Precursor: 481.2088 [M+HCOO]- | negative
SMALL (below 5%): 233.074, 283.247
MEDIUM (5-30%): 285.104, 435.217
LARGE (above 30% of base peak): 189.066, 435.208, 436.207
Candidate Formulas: C20H32F3N2O3P (+0.8 ppm), C24H28N4O4 (-1.1 ppm), C14H34FN4O8P (+1.8 ppm), C17H34F2O10 (-3.2 ppm), C20H36O8S (-5.7 ppm); 139 CHNOPSFCl formulas within 10 ppm
Formula: C24H28N4O4
Fragments: 189.066 C10H9N2O2-
Smiles: COCc1nnc(-c2cccc(C(=O)NCC3CN(Cc4ccccc4)CCCO3)c2)o1
Instrument: Bruker timsTOF Pro 2
Collision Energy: 40 eV
Ccs: 211.7
